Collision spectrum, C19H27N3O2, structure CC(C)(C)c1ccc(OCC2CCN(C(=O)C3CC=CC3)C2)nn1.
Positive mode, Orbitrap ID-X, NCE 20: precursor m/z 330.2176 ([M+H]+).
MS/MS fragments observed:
84.0805 100 C5H10N+
110.0600 2 C6H8NO+
153.1020 4 C8H13N2O+
178.1225 75 C11H16NO+
218.1651 5 C13H20N3+
236.1756 39 C13H22N3O+
330.2174 96 C19H28N3O2+
